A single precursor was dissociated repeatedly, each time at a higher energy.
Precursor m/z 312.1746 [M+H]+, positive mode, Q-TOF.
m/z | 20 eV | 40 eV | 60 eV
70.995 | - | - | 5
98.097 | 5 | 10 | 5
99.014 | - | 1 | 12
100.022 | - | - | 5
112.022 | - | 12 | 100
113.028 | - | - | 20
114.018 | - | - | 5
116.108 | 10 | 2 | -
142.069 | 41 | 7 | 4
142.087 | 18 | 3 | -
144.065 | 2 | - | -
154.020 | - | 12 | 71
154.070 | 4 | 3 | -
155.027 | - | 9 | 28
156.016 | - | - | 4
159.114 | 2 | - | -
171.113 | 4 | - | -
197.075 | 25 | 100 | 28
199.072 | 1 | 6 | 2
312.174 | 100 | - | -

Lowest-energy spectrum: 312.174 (C15H26N3O2S+) on top. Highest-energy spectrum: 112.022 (C5H6NS+) on top.
{"fragments": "197.075 C9H13N2OS+, 154.020 C6H6N2OS+, 142.087 C7H12NO2+, 142.069 C7H12NS+, 116.108 C6H14NO+, 112.022 C5H6NS+, 99.014 C4H5NS+", "formula": "C15H25N3O2S", "name": "3-(1-hydroxyethyl)-N-{[2-(2-methylpropyl)-1,3-thiazol-5-yl]methyl}pyrrolidine-1-carboxamide", "smiles": "CC(C)Cc1ncc(CNC(=O)N2CCC(C(C)O)C2)s1"}
